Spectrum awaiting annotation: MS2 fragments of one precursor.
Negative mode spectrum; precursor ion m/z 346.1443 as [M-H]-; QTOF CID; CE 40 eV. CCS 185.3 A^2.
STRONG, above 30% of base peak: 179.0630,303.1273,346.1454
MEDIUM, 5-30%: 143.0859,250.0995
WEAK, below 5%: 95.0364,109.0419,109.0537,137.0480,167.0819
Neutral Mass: 347.1513
Precursor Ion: C17H21ClN5O-
Fragments: 250.0995 C14H17ClNO-; 179.0630 C11H12Cl-; 167.0819 C6H9N5O-; 143.0859 C11H11-
Formula: C17H22ClN5O
Rdbe: 9
Groups: amide; benzene ring; aryl chloride
Smiles: O=C(CCCc1nnn[nH]1)NCC1(c2cccc(Cl)c2)CCCC1
